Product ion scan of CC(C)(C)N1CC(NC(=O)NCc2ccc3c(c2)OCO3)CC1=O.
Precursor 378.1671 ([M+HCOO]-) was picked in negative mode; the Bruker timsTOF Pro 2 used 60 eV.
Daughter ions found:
138.0933|1.00 = C8H12NO-
176.0323|0.72
145.0411|0.56 = C8H5N2O-
91.0150|0.09
